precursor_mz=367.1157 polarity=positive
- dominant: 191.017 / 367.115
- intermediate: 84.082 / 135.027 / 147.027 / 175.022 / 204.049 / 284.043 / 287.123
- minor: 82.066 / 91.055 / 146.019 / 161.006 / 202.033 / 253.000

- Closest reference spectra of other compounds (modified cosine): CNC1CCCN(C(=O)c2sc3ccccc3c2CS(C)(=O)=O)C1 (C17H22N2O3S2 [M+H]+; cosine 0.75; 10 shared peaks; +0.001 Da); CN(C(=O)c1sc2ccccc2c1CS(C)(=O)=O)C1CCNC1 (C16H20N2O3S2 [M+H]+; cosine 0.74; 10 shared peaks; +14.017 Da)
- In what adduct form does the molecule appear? [M+H]+
- Formulas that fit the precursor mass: C12H17F3N6O2S (-0.4 ppm), C16H18F4O5 (-1.7 ppm), C17H22N2O3S2 (+3.4 ppm), C18H23O4PS (+8.1 ppm), C14H24Cl2N4OS (+9.9 ppm); 126 CHNOPSFCl formulas within 10 ppm
- Top-ranked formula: C17H22N2O3S2
- Any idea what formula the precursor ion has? C17H23N2O3S2+
- Precursor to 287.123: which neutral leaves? CH4O2S
- What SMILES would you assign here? O=C(c1sc2ccccc2c1CS(C)(=O)=O)N(C)C1CCNCC1
- Instrument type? Bruker timsTOF Pro 2
- Which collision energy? stepped 20/40/60 eV
- Collision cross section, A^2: 181.5
